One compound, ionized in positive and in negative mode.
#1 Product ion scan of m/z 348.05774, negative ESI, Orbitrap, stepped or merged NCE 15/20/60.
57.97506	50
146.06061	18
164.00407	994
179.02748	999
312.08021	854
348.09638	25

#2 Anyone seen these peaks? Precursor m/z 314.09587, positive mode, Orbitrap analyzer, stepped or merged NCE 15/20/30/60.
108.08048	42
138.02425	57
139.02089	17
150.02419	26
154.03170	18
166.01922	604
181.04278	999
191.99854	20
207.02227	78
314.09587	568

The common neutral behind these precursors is 313.0883 from 348.05774 as [M+Cl]-, 313.0886 from 314.09587 as [M+H]+.
Empirical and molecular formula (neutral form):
C16H15N3O2S
Annotate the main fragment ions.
from the [M+Cl]- precursor, 312.08021 C16H14N3O2S-
In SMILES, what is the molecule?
COc1ccc2nc(NC(=O)Nc3cccc(C)c3)sc2c1
Give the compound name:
1-(6-methoxy-1,3-benzothiazol-2-yl)-3-(3-methylphenyl)urea
